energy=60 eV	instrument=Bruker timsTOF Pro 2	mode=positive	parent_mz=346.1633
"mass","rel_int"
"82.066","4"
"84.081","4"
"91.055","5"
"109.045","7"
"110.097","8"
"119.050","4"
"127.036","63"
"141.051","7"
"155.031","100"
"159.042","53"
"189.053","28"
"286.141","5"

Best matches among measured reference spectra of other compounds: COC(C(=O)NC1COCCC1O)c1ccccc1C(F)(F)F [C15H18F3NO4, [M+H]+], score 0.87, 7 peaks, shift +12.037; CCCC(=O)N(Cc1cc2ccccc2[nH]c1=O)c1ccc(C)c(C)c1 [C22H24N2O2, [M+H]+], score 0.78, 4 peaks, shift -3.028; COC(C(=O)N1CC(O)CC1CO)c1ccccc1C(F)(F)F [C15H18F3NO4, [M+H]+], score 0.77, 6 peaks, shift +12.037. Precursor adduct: [M+H]+. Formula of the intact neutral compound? C17H22F3NO3. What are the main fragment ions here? 189.053 C9H8F3O+; 159.042 C8H6F3+; 110.097 C7H12N+. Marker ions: 84.081 = tetrahydropyridinium (piperidine type). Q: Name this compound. methyl 2-[4-(1-hydroxyethyl)piperidin-1-yl]-2-[2-(trifluoromethyl)phenyl]acetate. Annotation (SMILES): COC(=O)C(c1ccccc1C(F)(F)F)N1CCC(C(C)O)CC1.
